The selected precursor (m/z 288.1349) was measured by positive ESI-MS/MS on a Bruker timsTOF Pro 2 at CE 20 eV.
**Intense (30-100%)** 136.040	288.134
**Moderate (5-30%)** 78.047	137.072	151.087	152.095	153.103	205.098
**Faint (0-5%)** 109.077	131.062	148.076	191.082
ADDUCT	[M+H]+
FORMULA	C15H17N3O3
SMILES	Cc1cc(CN(Cc2ccccc2[N+](=O)[O-])C2CC2)no1
